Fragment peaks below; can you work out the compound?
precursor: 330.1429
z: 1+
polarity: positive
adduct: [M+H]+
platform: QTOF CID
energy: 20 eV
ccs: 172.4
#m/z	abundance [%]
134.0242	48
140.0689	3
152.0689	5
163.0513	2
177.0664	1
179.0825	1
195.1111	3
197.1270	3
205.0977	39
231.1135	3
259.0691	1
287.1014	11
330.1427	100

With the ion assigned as [M+H]+, the free molecule has mass 330.1429 - 1.0073 = 329.1356.
48 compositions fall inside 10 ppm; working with C15H18F3N3O2 (+1.6 ppm; RDBE 7).
Main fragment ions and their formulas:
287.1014 C13H14F3N2O2+, loss of C2H5N
231.1135 C13H15N2O2+, loss of C2H4F3N
205.0977 C11H13N2O2+, loss of C4H6F3N
152.0689 C6H9F3N+, loss of C9H10N2O2
134.0242 C7H4NO2+, loss of C8H15F3N2
Fragment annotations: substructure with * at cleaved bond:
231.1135 *CCN(CC(C)C*)C(=O)c1cc(C#N)oc1C
134.0242 *C(=O)c1cc(C#N)oc1C
Answer: 5-methyl-4-[6-methyl-4-(2,2,2-trifluoroethyl)-1,4-diazepane-1-carbonyl]furan-2-carbonitrile; C15H18F3N3O2; Cc1oc(C#N)cc1C(=O)N1CCN(CC(F)(F)F)CC(C)C1
